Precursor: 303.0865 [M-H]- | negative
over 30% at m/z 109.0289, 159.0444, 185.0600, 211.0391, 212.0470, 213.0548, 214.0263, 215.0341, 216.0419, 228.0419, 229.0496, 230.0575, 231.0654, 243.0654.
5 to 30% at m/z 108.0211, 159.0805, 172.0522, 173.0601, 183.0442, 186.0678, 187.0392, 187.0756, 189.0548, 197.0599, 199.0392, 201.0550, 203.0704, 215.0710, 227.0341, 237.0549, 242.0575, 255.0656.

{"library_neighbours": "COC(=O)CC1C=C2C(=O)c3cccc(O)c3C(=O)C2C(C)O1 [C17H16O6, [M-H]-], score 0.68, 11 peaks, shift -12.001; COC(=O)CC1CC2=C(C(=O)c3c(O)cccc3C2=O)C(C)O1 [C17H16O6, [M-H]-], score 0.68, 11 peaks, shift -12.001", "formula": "C16H16O6", "fragments": "231.0654 C13H11O4-; 229.0496 C13H9O4-; 216.0419 C12H8O4-; 215.0341 C12H7O4-; 213.0548 C13H9O3-", "np_class": "Shikimates and Phenylpropanoids; Isoflavonoids", "groups": "phenol, alcohol, benzene ring", "name": "(R)-7-(Hydroxymethyl)-7,8-dihydro-6H-dibenzo[b,d]oxocine-3,7,10,11-tetraol", "smiles": "c1cc2c(cc1O)OCC(O)(CO)Cc1cc(O)c(O)cc1-2", "main_genus": "Biancaea", "instrument": "Orbitrap ID-X", "collision_energy": "60% (normalized)"}
